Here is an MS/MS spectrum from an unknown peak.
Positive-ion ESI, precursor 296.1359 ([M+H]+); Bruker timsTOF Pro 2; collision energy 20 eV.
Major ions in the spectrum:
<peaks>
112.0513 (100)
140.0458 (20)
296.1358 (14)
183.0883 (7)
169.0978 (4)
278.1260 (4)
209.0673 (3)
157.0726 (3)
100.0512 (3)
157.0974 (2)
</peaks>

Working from [M+H]+: M = 296.1359 - 1.0073 = 295.1286 Da.
Got 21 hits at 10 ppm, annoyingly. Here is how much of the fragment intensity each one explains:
C12H17N5O4 +1.9 ppm, 100%
C10H19F2N5OS +2.7 ppm, 100%
C10H14FN9O -6.5 ppm, 100%
C12H17F4N3O -7.3 ppm, 96%
C11H20F2N3O2P +8.5 ppm, 93%
Fragment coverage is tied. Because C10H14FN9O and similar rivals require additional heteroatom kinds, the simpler C12H17N5O4 is chosen (+1.9 ppm; RDBE 7).
Subformula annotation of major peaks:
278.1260 C12H16N5O3+, loss of water (H2O)
183.0883 C7H11N4O2+, loss of C5H7NO2
169.0978 C8H13N2O2+, loss of C4H5N3O2
140.0458 C5H6N3O2+, loss of C7H12N2O2
112.0513 C4H6N3O+, loss of C8H12N2O3
Assign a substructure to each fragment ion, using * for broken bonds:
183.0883 *CC(*)NC(=O)Cn1ncn(C)c1=O
140.0458 *C(=O)Cn1ncn(C)c1=O
112.0513 *Cn1ncn(C)c1=O
Identified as CC(C)N1C(=O)CC(NC(=O)Cn2ncn(C)c2=O)C1=O (molecular formula C12H17N5O4).
